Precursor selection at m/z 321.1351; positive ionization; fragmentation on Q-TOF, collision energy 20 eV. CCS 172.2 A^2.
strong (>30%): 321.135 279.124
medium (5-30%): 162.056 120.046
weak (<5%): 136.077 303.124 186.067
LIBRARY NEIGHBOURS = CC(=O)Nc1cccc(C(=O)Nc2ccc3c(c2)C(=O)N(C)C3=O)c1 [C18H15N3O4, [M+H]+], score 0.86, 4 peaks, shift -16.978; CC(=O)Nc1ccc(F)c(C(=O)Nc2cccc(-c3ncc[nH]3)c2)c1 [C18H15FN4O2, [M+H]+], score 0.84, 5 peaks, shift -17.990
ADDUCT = [M+H]+
FORMULA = C18H16N4O2
NEUTRAL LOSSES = C2H2O (ketene) to 279.124
SMILES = [nH]1ccc(-c2ccc(NC(=O)c3ccc(NC(C)=O)cc3)cc2)n1
